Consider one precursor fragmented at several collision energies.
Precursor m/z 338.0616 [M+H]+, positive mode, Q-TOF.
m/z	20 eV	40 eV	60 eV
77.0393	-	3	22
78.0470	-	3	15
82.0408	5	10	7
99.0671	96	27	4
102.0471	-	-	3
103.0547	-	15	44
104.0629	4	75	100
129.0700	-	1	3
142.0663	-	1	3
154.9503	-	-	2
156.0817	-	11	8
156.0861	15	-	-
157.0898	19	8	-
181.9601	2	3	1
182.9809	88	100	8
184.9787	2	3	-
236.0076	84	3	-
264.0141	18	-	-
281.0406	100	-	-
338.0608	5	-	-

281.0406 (C11H14BrN4+) rules the low-energy spectrum, and 104.0629 (C8H8+) rules the high-energy one.
{"fragments": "281.0406 C11H14BrN4+; 264.0141 C11H11BrN3+; 182.9809 C8H8Br+; 104.0629 C8H8+; 103.0547 C8H7+; 99.0671 C3H7N4+; 82.0408 C3H4N3+; 78.0470 C6H6+", "formula": "C13H16BrN5O", "smiles": "CNC(=O)NCc1cn(C(C)c2ccccc2Br)nn1", "name": "1-({1-[(1S)-1-(2-bromophenyl)ethyl]-1H-1,2,3-triazol-4-yl}methyl)-3-methylurea"}
